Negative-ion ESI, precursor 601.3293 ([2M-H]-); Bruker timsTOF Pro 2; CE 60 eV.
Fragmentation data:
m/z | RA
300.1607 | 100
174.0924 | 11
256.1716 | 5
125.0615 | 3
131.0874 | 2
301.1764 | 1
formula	C18H23NO3
precursor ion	C36H45N2O6-
fragments	300.1607 C18H22NO3-; 256.1716 C17H22NO-; 174.0924 C11H12NO-
smiles	Cc1ccccc1C1CC1C(=O)NC1CCC(C(=O)O)CC1
name	4-[2-(2-methylphenyl)cyclopropaneamido]cyclohexane-1-carboxylic acid
